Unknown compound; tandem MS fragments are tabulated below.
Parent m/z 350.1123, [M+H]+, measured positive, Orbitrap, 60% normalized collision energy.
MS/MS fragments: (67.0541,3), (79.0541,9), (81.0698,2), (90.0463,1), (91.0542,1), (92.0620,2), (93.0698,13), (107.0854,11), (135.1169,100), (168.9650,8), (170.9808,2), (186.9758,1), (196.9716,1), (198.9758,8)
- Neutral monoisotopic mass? 349.1041
- Proposed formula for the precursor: C18H25BrNO+
- Main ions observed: 135.1169 C10H15+; 107.0854 C8H11+; 93.0698 C7H9+
- m/z 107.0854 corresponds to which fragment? C8H11+
- What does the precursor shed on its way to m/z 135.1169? C8H10BrNO
- Based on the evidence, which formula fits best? C18H24BrNO
- Rings/DBs: 7
- Which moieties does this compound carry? methoxy; secondary amine; benzene ring; aryl bromide
- Give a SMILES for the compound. C1C2CC3CC1CC(NCc1cc(Br)ccc1OC)(C2)C3
- Compound: ABMA
